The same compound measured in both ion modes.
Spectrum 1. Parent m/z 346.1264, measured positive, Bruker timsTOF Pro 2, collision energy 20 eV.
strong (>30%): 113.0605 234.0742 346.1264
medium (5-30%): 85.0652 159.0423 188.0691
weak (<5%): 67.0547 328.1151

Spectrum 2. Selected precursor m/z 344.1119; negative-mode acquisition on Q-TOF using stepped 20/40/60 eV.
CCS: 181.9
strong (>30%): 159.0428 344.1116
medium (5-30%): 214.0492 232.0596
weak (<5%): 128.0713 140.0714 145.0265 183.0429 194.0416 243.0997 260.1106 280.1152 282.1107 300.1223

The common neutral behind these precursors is 345.1191 from 346.1264 as [M+H]+, 345.1192 from 344.1119 as [M-H]-.
formula	C16H18F3NO4
fragments	from the [M+H]+ precursor, 234.0742 C10H11F3NO2+; 188.0691 C9H9F3N+; 159.0423 C8H6F3+; 113.0605 C6H9O2+; 85.0652 C5H9O+
smiles	O=C(O)CN(Cc1ccc(C(F)(F)F)cc1)C(=O)C1CCCOC1
name	2-[1-(oxan-3-yl)-N-{[4-(trifluoromethyl)phenyl]methyl}formamido]acetic acid
